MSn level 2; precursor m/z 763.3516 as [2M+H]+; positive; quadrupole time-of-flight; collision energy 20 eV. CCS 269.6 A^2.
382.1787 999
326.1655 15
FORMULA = C19H20FN7O
FRAGMENTS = 382.1787 C19H21FN7O+
